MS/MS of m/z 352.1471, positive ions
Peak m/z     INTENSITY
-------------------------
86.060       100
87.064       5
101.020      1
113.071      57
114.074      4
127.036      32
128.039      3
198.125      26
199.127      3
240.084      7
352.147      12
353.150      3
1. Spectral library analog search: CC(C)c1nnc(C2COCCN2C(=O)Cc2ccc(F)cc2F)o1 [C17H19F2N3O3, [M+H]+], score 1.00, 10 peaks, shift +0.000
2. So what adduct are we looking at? [M+H]+
3. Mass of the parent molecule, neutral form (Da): 351.1394
4. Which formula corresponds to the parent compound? C17H19F2N3O3
5. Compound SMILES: CC(C)c1nnc(C2COCCN2C(=O)Cc2cccc(F)c2F)o1
6. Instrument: Bruker timsTOF Pro 2
7. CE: stepped 20/40/60 eV
8. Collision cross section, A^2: 174.9
